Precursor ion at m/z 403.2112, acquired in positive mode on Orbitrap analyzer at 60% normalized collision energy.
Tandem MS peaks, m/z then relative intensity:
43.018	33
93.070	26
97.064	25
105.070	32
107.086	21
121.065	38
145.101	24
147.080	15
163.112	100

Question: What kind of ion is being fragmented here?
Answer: [M+H]+
Question: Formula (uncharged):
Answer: C23H30O6
Question: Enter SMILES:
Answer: CC(=O)OCC(=O)C1(O)CCC2C3CCC4=CC(=O)CCC4(C)C3C(=O)CC21C
Question: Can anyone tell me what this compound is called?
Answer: Cortisone acetate
